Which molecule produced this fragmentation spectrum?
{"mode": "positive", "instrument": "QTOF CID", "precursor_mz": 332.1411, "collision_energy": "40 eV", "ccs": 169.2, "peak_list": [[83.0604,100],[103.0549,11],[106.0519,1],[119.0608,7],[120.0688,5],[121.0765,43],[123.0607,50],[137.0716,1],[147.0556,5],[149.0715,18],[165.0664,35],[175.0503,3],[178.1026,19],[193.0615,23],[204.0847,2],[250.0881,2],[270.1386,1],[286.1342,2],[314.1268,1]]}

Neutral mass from [M+H]+: 332.1411 - 1.0073 = 331.1338 Da.
Within 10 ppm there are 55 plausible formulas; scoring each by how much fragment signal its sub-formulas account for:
C10H18FN9OS -0.2 ppm, 100%
C14H19F2N3O4 -1.6 ppm, 99%
C17H18FN3O3 +1.8 ppm, 99%
C10H15F2N9O2 +6.5 ppm, 100%
Coverage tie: C17H18FN3O3 and C10H15F2N9O2. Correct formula C17H18FN3O3, mass error +1.8 ppm, RDBE 10.
Assign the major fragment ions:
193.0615 C9H9N2O3+, loss of C8H10FN
178.1026 C11H13FN+, loss of C6H6N2O3
123.0607 C8H8F+, loss of C9H11N3O3
121.0765 C7H9N2+, loss of C10H10FNO3
83.0604 C4H7N2+, loss of C13H12FNO3
Portions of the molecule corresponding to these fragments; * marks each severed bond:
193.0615 *C(=O)CC(C(=O)O)C(*)c1nccn1C
123.0607 *CCc1ccccc1F
83.0604 *c1nccn1C
Answer: C17H18FN3O3, Cn1ccnc1C1C(C(=O)O)CC(=O)N1CCc1ccccc1F
